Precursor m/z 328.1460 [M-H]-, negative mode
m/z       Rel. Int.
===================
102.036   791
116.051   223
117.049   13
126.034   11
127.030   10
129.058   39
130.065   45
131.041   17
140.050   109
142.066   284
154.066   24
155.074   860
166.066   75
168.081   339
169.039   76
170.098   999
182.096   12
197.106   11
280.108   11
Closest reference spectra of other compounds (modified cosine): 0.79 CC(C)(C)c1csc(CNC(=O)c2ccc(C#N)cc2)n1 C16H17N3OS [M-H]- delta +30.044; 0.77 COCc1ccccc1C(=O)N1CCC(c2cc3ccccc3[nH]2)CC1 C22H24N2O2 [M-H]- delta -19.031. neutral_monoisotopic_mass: 329.1528. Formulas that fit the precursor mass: C21H19N3O (+1.4 ppm), C11H25FN3O5P (+5.1 ppm), C8H24ClN9OS (+6.0 ppm), C14H16FN9 (+6.1 ppm); 40 CHNOPSFCl formulas within 10 ppm. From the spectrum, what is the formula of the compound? C21H19N3O. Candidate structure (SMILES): N#Cc1cccc(C(=O)N2CCC(c3cc4ccccc4[nH]3)CC2)c1. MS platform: Bruker timsTOF Pro 2. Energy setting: 60 eV. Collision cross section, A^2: 187.4.
